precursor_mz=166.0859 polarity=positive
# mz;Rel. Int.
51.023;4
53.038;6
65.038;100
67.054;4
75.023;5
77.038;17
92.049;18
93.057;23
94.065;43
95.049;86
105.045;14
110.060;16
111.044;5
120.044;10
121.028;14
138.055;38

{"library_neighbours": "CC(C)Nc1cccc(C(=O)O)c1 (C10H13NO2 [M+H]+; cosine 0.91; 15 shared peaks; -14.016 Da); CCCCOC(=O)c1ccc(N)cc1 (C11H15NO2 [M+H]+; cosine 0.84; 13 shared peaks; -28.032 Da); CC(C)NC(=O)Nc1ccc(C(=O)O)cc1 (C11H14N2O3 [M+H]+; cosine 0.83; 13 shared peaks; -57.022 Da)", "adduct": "[M+H]+", "candidate_formulas": "C9H11NO2 (-2.2 ppm), C4H12ClN5 (+3.0 ppm)", "formula": "C9H11NO2", "fragments": "138.055 C7H8NO2+; 95.049 C6H7O+; 94.065 C6H8N+", "class": "Benzoic acids and derivatives", "smiles": "Nc1cccc(C(=O)OCC)c1", "name": "Ethyl 3-aminobenzoate", "instrument": "Orbitrap ID-X", "collision_energy": "NCE 60"}
